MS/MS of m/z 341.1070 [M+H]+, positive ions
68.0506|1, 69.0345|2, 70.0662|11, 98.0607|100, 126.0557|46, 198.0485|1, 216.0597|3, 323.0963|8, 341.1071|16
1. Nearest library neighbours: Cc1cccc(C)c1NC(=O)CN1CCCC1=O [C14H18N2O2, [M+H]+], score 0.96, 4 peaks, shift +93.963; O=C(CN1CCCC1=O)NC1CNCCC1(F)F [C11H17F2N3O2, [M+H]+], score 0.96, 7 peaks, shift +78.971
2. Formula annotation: C16H18ClFN2O3
3. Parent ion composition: C16H19ClFN2O3+
4. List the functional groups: amide, lactam, benzene ring, morpholine, aryl fluoride, aryl chloride
5. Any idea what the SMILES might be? O=C1CCCN1CC(=O)N1CCOC(c2ccc(F)cc2Cl)C1
6. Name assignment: 1-{2-[2-(2-chloro-4-fluorophenyl)morpholin-4-yl]-2-oxoethyl}pyrrolidin-2-one
7. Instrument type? Bruker timsTOF Pro 2
8. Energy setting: stepped 20/40/60 eV
9. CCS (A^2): 175.6
